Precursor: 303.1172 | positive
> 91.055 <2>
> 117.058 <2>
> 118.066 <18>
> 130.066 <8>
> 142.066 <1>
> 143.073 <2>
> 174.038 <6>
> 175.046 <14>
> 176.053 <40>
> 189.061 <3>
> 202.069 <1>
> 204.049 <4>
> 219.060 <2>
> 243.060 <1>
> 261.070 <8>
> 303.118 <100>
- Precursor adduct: [M+H]+
- Exact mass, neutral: 302.1089
- Proposed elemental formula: C16H18N2O2S
- For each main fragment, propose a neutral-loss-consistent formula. 261.070 C13H13N2O2S+, 204.049 C11H10NOS+, 176.053 C10H10NS+, 175.046 C10H9NS+, 174.038 C10H8NS+
- Which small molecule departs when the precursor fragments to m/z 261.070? C3H6
- Annotated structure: Cc1cnccc1-c1ccc(C(=O)N2CCOCC2C)s1
- Instrument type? Bruker timsTOF Pro 2
- Energy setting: stepped 20/40/60 eV
